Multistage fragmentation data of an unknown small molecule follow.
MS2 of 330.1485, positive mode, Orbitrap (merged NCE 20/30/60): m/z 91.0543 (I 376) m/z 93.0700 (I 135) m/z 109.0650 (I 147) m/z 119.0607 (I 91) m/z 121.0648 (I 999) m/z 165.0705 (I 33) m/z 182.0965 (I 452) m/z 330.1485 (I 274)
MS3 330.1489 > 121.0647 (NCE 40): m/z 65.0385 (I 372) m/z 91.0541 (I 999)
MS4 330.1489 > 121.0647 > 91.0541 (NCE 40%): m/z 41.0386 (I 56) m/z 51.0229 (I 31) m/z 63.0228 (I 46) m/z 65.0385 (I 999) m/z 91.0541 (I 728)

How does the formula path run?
C22H20NO2+ -(C14H11NO)-> C8H9O+ -(CH2O)-> C7H7+
- Which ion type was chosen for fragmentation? [M+H]+
- what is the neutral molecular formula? C22H19NO2
- Structure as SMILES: C(=O)(Cc1ccccc1OC)Nc1ccc2c(c1)Cc1ccccc1-2
